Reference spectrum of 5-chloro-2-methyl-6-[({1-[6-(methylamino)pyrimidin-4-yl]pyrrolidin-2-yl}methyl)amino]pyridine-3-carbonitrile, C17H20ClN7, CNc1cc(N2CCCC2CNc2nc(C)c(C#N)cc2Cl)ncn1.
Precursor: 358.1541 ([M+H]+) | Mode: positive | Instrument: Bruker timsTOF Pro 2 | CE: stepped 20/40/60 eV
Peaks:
major, 30-100%: 358.1554	191.1303
moderate, 5-30%: 137.0832	163.0989	149.0845
minor, 0-5%: 150.0911	81.0455	135.0674	180.0332	206.0491	234.0801	109.0638
